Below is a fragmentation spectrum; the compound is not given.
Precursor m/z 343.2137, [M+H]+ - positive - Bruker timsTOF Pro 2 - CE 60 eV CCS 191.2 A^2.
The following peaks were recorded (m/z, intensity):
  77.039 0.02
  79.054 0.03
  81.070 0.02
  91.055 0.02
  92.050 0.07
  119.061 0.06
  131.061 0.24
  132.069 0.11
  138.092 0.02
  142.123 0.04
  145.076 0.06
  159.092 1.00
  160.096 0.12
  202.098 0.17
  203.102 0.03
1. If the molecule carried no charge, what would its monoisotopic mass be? 342.2056
2. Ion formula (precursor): C19H27N4O2+
3. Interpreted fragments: 202.098 C11H12N3O+; 159.092 C10H11N2+; 131.061 C8H7N2+
4. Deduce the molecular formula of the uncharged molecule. C19H26N4O2
5. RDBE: 9
6. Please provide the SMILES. O=C(NCCCc1nc2ccccc2[nH]1)N1CCC2(CCOCC2)C1
